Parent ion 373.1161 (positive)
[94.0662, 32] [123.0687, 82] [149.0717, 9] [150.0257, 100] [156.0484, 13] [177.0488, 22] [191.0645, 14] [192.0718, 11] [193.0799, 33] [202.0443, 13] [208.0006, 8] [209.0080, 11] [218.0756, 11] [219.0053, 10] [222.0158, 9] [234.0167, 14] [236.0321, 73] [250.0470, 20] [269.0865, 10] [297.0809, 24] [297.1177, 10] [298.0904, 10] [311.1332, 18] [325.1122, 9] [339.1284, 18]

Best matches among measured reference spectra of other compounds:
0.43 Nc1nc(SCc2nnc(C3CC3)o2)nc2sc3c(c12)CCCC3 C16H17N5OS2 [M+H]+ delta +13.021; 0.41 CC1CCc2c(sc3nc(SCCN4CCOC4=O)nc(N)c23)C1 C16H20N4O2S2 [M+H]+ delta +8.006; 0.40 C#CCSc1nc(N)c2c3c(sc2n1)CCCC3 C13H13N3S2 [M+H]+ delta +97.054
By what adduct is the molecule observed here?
[M+H]+
Give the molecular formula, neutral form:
C18H20N4OS2
Major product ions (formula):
250.0470 C11H12N3S2+; 236.0321 C10H10N3S2+; 94.0662 C6H8N+
Translate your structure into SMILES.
CC1CCc2c(sc3nc(SCc4ccn(C)c(=O)c4)nc(N)c23)C1
Instrument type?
Bruker timsTOF Pro 2
Energy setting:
60 eV
CCS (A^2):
188.4
